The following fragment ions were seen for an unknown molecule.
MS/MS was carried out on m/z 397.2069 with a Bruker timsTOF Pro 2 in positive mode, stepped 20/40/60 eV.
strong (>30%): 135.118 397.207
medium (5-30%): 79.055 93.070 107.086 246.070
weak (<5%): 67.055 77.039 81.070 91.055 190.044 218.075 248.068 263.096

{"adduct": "[M+H]+", "precursor_ion": "C22H29N4OS+", "fragments": "246.070 C12H12N3OS+, 135.118 C10H15+, 107.086 C8H11+, 93.070 C7H9+, 91.055 C7H7+, 81.070 C6H9+, 79.055 C6H7+, 77.039 C6H5+", "formula": "C22H28N4OS", "rdbe": "11", "smiles": "CCc1ccccc1-n1cnnc1SCC(=O)NC12CC3CC(CC(C3)C1)C2", "name": "N-(adamantan-1-yl)-2-{[4-(2-ethylphenyl)-4H-1,2,4-triazol-3-yl]sulfanyl}acetamide"}
